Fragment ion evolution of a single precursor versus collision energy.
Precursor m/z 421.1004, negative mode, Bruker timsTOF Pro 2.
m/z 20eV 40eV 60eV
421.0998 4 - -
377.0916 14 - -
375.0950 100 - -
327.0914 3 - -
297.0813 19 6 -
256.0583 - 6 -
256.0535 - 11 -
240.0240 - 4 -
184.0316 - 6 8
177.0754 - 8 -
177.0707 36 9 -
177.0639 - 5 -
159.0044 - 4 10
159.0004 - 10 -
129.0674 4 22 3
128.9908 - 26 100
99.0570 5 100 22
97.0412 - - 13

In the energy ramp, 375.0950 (C16H21ClFN2O3S-) starts as the base peak and 128.9908 (C6H3ClF-) ends as it.
{"adduct": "[M+HCOO]-", "fragments": "375.0950 C16H21ClFN2O3S-; 297.0813 C14H15ClFN2O2-; 129.0674 C5H9N2O2-; 128.9908 C6H3ClF-; 99.0570 C4H7N2O-; 97.0412 C4H5N2O-", "formula": "C16H22ClFN2O3S", "smiles": "CSCC(CCO)NC(=O)NC1CCOC1c1ccc(Cl)c(F)c1"}
